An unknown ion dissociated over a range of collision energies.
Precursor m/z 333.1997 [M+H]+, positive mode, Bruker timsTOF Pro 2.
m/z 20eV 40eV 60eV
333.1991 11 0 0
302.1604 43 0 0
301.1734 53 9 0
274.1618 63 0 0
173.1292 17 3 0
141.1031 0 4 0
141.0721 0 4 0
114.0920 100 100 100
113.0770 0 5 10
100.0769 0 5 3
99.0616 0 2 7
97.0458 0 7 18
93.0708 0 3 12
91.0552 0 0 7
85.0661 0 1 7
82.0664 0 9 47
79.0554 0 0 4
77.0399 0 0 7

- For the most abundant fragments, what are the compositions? 302.1604 C15H22F2NO3+, 301.1734 C15H23F2N2O2+, 274.1618 C14H22F2NO2+, 173.1292 C8H17N2O2+, 114.0920 C6H12NO+, 113.0770 C7H10F+, 82.0664 C5H8N+
- What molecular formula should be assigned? C16H26F2N2O3
- Report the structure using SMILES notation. CNC(=O)C1(COC)CCCN1C(=O)CC1CCC(F)(F)CC1
